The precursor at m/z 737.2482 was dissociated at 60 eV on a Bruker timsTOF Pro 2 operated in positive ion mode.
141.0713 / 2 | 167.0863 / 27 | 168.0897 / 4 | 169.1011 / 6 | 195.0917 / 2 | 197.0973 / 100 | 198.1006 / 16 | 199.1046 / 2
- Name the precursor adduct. [2M+H]+
- Neutral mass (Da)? 368.1195
- Anyone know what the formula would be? C20H20N2O3S
- Annotated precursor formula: C40H41N4O6S2+
- Determine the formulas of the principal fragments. 197.0973 C14H13O+, 169.1011 C13H13+, 167.0863 C13H11+
- 2D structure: COc1ccc(-c2ccccc2)cc1CNc1ccc(S(N)(=O)=O)cc1
